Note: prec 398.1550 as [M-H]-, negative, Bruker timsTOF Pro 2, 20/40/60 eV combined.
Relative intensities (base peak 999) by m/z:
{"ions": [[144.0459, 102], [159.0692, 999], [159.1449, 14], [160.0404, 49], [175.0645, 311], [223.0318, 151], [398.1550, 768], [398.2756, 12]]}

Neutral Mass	399.1617
Precursor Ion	C21H24N3O3S-
Formula	C21H25N3O3S
Smiles	CC1CN(C)c2ccccc2N(S(=O)(=O)c2ccc3c(c2)C(C)(C)C(=O)N3)C1
